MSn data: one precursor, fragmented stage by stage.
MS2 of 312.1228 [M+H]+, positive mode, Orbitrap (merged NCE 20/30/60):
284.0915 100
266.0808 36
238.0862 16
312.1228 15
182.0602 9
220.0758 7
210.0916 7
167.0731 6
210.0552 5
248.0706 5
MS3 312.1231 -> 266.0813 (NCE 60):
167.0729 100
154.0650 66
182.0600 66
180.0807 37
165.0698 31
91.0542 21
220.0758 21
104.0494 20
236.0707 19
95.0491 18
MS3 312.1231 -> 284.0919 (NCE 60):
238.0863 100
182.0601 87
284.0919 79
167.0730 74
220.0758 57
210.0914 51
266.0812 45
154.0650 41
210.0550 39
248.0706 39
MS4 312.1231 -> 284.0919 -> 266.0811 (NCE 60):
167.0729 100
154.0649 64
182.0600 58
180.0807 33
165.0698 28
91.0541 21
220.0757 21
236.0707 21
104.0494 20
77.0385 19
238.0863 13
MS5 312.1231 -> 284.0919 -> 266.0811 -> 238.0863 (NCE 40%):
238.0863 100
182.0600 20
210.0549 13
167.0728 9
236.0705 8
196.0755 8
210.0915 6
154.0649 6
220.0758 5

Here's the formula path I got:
C18H18NO4+ -(C2H6O)-> C16H12NO3+
C18H18NO4+ -(C2H4)-> C16H14NO4+ -(H2O)-> C16H12NO3+ -(CO)-> C15H12NO2+
{"formula": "C18H17NO4", "smiles": "CCOC(=O)c1cc2c(n(-c3ccccc3)c1=O)CCCC2=O", "name": "ethyl 2,5-dioxo-1-phenyl-1,2,5,6,7,8-hexahydro-3-quinolinecarboxylate"}
